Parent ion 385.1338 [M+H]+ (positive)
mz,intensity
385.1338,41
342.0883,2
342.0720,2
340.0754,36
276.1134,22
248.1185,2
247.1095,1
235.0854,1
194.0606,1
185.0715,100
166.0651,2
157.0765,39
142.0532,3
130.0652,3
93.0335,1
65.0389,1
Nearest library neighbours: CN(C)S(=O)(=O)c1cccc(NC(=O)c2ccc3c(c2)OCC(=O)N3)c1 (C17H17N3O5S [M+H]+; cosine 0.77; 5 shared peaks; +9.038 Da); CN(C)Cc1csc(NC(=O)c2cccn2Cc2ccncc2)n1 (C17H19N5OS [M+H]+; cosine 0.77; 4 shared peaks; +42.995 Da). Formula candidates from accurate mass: C19H20N4O3S (+2.4 ppm), C25H21O2P (-3.6 ppm), C13H21N8O2PS (+5.1 ppm), C9H21F4N6O4P (-8.5 ppm); 132 CHNOPSFCl formulas within 10 ppm. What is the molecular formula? C19H20N4O3S. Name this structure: N-[4-(dimethylsulfamoyl)phenyl]-2,3-dimethylquinoxaline-6-carboxamide. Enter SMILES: Cc1nc2ccc(C(=O)Nc3ccc(S(=O)(=O)N(C)C)cc3)cc2nc1C. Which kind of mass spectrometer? Bruker timsTOF Pro 2. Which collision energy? 20/40/60 eV combined. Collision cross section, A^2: 184.1.
